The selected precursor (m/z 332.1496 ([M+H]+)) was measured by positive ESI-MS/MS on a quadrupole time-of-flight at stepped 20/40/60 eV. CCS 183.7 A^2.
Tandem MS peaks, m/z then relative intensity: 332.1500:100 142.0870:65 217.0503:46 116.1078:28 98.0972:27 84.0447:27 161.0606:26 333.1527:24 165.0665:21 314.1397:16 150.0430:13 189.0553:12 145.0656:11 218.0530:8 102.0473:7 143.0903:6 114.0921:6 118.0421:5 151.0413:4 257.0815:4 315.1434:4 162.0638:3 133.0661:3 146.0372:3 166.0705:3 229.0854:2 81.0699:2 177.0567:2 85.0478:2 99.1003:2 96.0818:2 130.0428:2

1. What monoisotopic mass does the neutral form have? 331.1420
2. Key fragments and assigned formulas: 217.0503 C12H9O4+; 142.0870 C7H12NO2+; 116.1078 C6H14NO+; 98.0972 C6H12N+; 84.0447 C4H6NO+
3. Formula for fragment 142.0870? C7H12NO2+
4. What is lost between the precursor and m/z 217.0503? C6H13NO
5. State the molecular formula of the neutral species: C18H21NO5
6. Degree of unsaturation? 9
7. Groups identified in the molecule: amide; methoxy; benzene ring; morpholine
8. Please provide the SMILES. COc1ccc2c(CC(=O)N3CC(C)OC(C)C3)cc(=O)oc2c1
